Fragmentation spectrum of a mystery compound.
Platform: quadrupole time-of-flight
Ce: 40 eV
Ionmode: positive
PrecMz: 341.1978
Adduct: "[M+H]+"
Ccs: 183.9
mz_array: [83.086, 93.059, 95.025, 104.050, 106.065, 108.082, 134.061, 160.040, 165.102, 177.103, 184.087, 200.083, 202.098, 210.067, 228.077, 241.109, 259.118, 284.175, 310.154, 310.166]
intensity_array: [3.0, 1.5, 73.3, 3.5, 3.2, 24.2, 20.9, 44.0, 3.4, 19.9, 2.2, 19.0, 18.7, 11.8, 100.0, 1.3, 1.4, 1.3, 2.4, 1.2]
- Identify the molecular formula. C19H24N4O2
- Top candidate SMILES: CNC(=O)c1cccc(NC(=O)c2cnn(C3CCCCC3)c2)c1C
